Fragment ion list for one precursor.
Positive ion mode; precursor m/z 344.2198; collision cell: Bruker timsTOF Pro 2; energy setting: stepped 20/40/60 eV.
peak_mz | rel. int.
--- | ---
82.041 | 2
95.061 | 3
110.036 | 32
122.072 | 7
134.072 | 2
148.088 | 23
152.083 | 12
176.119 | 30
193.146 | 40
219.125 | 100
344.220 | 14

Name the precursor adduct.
[M+H]+
Candidate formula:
C17H25N7O
Identify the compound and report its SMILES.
Cc1ccc(N2CCCC(NC(=O)Nc3ccn(C(C)C)n3)C2)nn1
